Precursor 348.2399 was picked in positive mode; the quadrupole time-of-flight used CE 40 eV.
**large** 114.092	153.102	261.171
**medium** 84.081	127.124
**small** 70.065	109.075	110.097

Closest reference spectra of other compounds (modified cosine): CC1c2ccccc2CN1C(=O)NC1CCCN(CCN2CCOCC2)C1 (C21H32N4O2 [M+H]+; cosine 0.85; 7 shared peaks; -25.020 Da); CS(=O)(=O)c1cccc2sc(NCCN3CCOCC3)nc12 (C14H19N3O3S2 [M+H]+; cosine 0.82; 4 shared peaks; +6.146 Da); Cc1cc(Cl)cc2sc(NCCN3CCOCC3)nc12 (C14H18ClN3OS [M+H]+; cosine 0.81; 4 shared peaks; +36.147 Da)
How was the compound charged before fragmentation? [M+H]+
Possible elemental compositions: C18H29N5O2 (+1.4 ppm), C17H34ClN3O2 (-3.8 ppm), C13H29F4N5O (+5.2 ppm), C13H27F2N9 (-9.0 ppm), C18H34FNO2S (+9.2 ppm); 13 CHNOPSFCl formulas within 10 ppm
Proposed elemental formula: C18H29N5O2
Which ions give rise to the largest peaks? 261.171 C14H21N4O+, 153.102 C8H13N2O+, 114.092 C6H12NO+
Can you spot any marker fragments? 70.065 = pyrrolinium (proline/pyrrolidine immonium)
What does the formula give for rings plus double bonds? 7
Which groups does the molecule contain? tertiary amine; urea; pyridine; morpholine; pyrrolidine
Structure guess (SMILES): C1CN(CCN2CCC(CNC(=O)NCc3cccnc3)C2)CCO1
Record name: 3-({1-[2-(morpholin-4-yl)ethyl]pyrrolidin-3-yl}methyl)-1-[(pyridin-3-yl)methyl]urea
